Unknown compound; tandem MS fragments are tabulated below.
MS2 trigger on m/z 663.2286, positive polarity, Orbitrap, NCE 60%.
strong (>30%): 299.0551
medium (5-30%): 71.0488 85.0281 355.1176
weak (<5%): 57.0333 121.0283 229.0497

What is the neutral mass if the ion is [M+H]+? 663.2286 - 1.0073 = 662.2213 Da.
Against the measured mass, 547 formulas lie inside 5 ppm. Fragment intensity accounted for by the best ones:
C35H41Cl2FO7 0.0 ppm, 100%
C32H29F3N8O5 0.0 ppm, 100%
C32H38O15 +0.4 ppm, 100%
Fragment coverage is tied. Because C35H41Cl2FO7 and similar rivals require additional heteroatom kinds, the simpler C32H38O15 is chosen (+0.4 ppm; RDBE 14).
Working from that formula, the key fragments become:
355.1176 C20H19O6+, loss of C12H20O9
85.0281 C4H5O2+, loss of C28H34O13
71.0488 C4H7O+, loss of C28H32O14
57.0333 C3H5O+, loss of C29H34O14
NPClassifier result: Shikimates and Phenylpropanoids / Flavonoids / Flavonols
Occurrence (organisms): Epimedium diphyllum, Vancouveria hexandra, Epimedium sagittatum and 6 more
The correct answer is Epimedoside A, C32H38O15, SMILES CC(C)=CCc1c(OC2OC(CO)C(O)C(O)C2O)cc(O)c2c(=O)c(OC3OC(C)C(O)C(O)C3O)c(-c3ccc(O)cc3)oc12.
